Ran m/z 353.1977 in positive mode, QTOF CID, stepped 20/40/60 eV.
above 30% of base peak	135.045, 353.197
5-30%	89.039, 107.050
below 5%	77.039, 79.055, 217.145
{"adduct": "[M+H]+", "candidate_formulas": "C20H24N4O2 (+1.4 ppm), C19H29ClN2O2 (-3.8 ppm), C15H24F4N4O (+5.1 ppm), C12H29ClN8S (-5.7 ppm), C13H21FN10O (+5.8 ppm); 40 CHNOPSFCl formulas within 10 ppm", "formula": "C20H24N4O2", "fragments": "135.045 C8H7O2+, 107.050 C7H7O+, 89.039 C7H5+", "diagnostic_ions": "77.039 = phenyl", "groups": "amide, alcohol, benzene ring, pyrrolidine", "smiles": "O=C(c1ccc(CO)cc1)N1CC(c2nc(C3CC3)n[nH]2)C(C2CC2)C1", "name": "{4-[(3R,4R)-3-cyclopropyl-4-(3-cyclopropyl-1H-1,2,4-triazol-5-yl)pyrrolidine-1-carbonyl]phenyl}methanol"}
